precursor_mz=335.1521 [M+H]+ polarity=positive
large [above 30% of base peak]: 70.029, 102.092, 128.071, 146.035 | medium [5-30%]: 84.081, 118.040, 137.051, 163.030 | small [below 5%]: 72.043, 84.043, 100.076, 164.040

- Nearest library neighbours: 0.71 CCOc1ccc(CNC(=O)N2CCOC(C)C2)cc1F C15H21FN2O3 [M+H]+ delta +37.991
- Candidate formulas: C9H19FN10OS (+0.1 ppm), C16H19FN4O3 (+2.1 ppm), C12H24F2O8 (+2.7 ppm), C9H22N10S2 (-6.6 ppm); 55 CHNOPSFCl formulas within 10 ppm
- Write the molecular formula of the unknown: C16H19FN4O3
- Identify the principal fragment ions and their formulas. 163.030 C8H4FN2O+, 137.051 C7H6FN2+, 128.071 C6H10NO2+, 102.092 C5H12NO+, 84.081 C5H10N+, 84.043 C4H6NO+, 72.043 C3H6NO+, 70.029 C3H4NO+
- Peaks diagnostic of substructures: 100.076 = methylene-morpholinium
- What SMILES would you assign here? c1(-c2noc(C(C)NC(=O)N3CCOC(C)C3)n2)cccc(F)c1
- Instrument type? Bruker timsTOF Pro 2
- Collision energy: 40 eV
- CCS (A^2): 181.2
